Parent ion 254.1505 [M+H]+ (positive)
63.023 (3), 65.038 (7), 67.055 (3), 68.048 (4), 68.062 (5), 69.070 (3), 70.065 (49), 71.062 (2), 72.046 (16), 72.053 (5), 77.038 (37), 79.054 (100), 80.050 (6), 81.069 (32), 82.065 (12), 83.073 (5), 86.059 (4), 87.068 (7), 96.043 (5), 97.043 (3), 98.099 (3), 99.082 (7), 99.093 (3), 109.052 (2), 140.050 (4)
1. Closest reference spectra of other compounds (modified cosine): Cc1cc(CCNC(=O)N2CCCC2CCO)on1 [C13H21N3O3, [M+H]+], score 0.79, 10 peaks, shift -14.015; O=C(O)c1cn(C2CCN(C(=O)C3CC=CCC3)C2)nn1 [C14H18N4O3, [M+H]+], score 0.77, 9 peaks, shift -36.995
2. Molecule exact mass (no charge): 253.1426
3. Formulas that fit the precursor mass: C9H20FN3O4 (-2.2 ppm), C12H19N3O3 (+2.3 ppm), C10H21F2N3S (+3.2 ppm), C7H20ClN7O (+5.7 ppm), C10H16FN7 (-7.5 ppm); 9 CHNOPSFCl formulas within 10 ppm
4. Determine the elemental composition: C12H19N3O3
5. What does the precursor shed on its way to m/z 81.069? C6H11N3O3
6. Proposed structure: Cc1noc(C)c1NC(=O)NC(C)C1CCCO1
7. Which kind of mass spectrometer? Bruker timsTOF Pro 2
8. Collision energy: 60 eV
9. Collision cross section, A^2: 155.0
